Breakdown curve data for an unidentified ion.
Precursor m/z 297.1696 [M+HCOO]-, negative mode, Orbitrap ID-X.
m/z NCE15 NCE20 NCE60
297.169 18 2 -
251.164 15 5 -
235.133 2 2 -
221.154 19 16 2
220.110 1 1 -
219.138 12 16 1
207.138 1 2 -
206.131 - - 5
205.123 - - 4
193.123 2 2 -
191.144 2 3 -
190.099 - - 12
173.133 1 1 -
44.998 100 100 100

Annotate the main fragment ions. 251.164 C15H23O3-; 221.154 C14H21O2-; 219.138 C14H19O2-; 190.099 C12H14O2-
Give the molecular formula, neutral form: C15H24O3
Structure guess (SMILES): CC1=CC(=O)C2C(C)(C)CCCC2(C)C1(O)CO
Molecule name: 9alpha,11-Dihydroxydrim-7-en-6-one
Which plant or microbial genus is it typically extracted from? Aspergillus
